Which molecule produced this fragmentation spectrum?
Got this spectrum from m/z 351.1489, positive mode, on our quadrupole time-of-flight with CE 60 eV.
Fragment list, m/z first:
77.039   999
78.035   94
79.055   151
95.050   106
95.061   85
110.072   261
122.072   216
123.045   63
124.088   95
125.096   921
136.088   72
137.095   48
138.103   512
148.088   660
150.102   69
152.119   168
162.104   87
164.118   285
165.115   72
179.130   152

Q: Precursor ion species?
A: [M+H]+
Q: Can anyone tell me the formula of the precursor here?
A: C16H23N4O3S+
Q: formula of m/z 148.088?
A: C8H10N3+
Q: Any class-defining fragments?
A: 77.039 = phenyl
Q: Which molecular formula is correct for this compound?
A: C16H22N4O3S
Q: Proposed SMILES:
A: c1(S(=O)(=O)NC2CCc3nnc(C(C)C)n3C2)ccccc1OC
